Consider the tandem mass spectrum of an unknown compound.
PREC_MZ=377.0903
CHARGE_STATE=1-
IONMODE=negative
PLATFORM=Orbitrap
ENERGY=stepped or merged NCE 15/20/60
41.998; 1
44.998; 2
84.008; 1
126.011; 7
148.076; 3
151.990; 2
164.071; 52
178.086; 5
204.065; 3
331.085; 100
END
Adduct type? [M+HCOO]-
Which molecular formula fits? C17H17ClN2O3
What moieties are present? amide, imide, benzene ring, aryl chloride
Proposed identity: N-(3-chlorophenyl)-2-(1,3-dioxooctahydro-2H-4,7-methanoisoindol-2-yl)acetamide
Give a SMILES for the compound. O=C(CN1C(=O)C2C3CCC(C3)C2C1=O)Nc1cccc(Cl)c1
